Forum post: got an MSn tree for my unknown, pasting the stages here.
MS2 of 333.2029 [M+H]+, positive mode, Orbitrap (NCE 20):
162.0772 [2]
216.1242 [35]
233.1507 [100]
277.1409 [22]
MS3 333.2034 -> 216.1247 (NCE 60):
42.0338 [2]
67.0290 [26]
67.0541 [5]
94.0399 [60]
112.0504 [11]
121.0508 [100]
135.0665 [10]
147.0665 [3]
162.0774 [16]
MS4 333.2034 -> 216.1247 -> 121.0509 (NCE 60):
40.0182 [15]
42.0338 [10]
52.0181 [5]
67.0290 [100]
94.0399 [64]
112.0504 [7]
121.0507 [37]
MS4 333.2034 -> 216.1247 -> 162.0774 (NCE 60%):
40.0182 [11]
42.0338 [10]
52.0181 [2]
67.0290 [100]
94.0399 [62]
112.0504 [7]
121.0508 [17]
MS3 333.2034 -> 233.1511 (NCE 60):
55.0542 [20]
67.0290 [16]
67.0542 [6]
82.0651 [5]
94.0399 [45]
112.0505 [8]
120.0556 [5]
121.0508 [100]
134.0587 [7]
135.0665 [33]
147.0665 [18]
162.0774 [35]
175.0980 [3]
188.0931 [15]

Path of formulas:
C16H25N6O2+ -(C5H11NO2)-> C11H14N5+ -(C6H9N)-> C5H5N4+
C16H25N6O2+ -(C5H11NO2)-> C11H14N5+ -(C4H6)-> C7H8N5+
C16H25N6O2+ -(C5H8O2)-> C11H17N6+
1. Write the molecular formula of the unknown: C16H24N6O2
2. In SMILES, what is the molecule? Cc1nnc2c(N3CCC(NC(=O)OC(C)(C)C)CC3)nccn12
3. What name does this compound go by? tert-butyl n-(1-{3-methyl-[1,2,4]triazolo[4,3-a]pyrazin-8-yl}piperidin-4-yl)carbamate
